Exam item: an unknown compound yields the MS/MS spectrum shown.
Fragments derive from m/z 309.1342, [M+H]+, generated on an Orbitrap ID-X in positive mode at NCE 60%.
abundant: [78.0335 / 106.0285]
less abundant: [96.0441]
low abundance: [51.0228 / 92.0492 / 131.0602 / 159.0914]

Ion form [M+H]+; neutral M computed as 309.1342 - 1.0073 = 308.1269.
Q: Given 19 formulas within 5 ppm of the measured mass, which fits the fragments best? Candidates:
C17H16N4O2 -1.3 ppm, 100%
C8H18FN8O2P -1.7 ppm, 98%
C10H13FN10O +3.7 ppm, 100%
Equal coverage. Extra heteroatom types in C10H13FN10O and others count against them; C17H16N4O2 stands (-1.3 ppm, RDBE 12).
Fragment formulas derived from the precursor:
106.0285 C6H4NO+, loss of C11H13N3O
96.0441 C5H6NO+, loss of C12H11N3O
78.0335 C5H4N+, loss of C12H13N3O2
Substructure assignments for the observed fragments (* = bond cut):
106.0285 *C(=O)c1cccnc1
78.0335 *c1cccnc1
Molecule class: Azoles / Pyrazoles
Answer: nifenazone; C17H16N4O2; Cc1c(NC(=O)c2cccnc2)c(=O)n(-c2ccccc2)n1C
